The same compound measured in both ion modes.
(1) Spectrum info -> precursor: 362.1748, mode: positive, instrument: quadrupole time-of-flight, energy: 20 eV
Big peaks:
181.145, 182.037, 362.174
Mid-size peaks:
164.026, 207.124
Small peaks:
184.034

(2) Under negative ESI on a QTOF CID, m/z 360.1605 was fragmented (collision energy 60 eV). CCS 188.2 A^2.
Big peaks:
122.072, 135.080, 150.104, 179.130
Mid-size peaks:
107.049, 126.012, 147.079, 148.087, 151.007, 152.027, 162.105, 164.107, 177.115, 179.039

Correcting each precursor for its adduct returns 361.1675 from 362.1748 as [M+H]+; 361.1678 from 360.1605 as [M-H]-.
FORMULA: C18H24ClN5O
FRAGMENTS: from the [M-H]- precursor, 179.130 C9H15N4-; 179.039 C9H8ClN2-; 177.115 C9H13N4-; 150.104 C8H12N3-; 122.072 C6H8N3-
SMILES: CCNc1ccc(Cl)cc1C(=O)N1CCC(c2n[nH]c(CC)n2)CC1
